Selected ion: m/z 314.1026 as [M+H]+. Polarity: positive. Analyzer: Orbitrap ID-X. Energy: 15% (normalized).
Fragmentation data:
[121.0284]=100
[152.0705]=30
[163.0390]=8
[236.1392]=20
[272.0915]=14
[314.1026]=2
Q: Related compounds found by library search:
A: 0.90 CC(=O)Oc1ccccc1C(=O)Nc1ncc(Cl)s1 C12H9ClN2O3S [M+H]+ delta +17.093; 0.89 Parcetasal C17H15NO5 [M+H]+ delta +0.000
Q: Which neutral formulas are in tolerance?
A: C17H15NO5 (+1.0 ppm), C15H17F2NO2S (+1.7 ppm), C18H19NS2 (-1.8 ppm), C11H21Cl2N3O3 (-2.2 ppm); 21 CHNOPSFCl formulas within 5 ppm
Q: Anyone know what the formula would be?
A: C17H15NO5
Q: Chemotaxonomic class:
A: Depsides and depsidones
Q: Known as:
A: Benorilate
Q: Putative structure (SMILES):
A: CC(=O)Nc1ccc(OC(=O)c2ccccc2OC(C)=O)cc1
